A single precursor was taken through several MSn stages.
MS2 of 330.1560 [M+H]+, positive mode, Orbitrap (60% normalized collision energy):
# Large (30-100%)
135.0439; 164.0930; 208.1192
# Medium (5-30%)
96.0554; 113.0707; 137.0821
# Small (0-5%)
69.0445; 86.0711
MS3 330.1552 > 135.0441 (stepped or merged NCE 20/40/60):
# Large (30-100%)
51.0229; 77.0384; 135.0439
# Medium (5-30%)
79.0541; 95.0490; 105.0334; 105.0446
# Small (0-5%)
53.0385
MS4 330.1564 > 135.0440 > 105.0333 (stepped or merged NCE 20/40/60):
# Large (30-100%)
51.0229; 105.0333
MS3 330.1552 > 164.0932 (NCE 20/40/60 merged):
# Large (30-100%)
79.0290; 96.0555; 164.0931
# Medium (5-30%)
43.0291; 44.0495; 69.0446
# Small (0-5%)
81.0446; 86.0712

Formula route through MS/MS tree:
C16H20N5O3+ -(C8H13N5O)-> C8H7O2+ -(CH2O)-> C7H5O+
C16H20N5O3+ -(C9H10O3)-> C7H10N5+
- Composition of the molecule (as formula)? C16H19N5O3
- Write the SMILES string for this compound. Nc1nc(N2CCOCC2)nc(N)c1Cc1ccc2c(c1)OCO2
